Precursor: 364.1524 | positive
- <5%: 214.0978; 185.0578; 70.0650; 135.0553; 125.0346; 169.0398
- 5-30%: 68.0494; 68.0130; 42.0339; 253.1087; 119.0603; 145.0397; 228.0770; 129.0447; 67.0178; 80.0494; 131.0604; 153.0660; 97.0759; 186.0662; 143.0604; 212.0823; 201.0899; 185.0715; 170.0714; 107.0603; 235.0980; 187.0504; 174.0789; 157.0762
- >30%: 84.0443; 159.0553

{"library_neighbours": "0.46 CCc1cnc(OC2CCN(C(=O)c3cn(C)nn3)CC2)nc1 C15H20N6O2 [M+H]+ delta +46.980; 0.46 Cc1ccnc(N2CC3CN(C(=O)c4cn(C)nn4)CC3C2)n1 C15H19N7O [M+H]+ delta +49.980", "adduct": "[M+H]+", "neutral_mass": "363.1444", "candidate_formulas": "C15H18FN7O3 (-1.1 ppm), C13H28F2NO4PS (+1.8 ppm), C18H17N7O2 (+2.1 ppm), C10H18F5N7O2 (+2.5 ppm), C14H22FN3O7 (+2.6 ppm); 44 CHNOPSFCl formulas within 5 ppm", "formula": "C18H17N7O2", "precursor_ion": "C18H18N7O2+", "fragments": "228.0770 C12H10N3O2+; 68.0494 C4H6N+; 42.0339 C2H4N+", "smiles": "Cc1cc(=O)[nH]c(-c2cccc(NC(=O)c3cn(CCCC#N)nn3)c2)n1", "instrument": "Orbitrap ID-X", "collision_energy": "NCE 60"}
